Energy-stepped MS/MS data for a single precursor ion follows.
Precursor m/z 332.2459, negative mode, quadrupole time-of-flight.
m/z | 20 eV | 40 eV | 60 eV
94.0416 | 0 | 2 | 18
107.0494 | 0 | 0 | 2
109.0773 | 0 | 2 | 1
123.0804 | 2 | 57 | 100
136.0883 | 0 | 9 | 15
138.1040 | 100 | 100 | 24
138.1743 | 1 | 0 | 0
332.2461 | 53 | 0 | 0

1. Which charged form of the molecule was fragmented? [M-H]-
2. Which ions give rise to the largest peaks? 138.1040 C7H12N3-; 136.0883 C7H10N3-; 94.0416 C4H4N3-
3. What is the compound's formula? C18H31N5O
4. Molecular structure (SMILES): C1CC(NC(=O)Nc2cc(CCC)nn2C)CN1CC1CCCC1
5. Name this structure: 1-[1-(cyclopentylmethyl)pyrrolidin-3-yl]-3-(1-methyl-3-propyl-1H-pyrazol-5-yl)urea
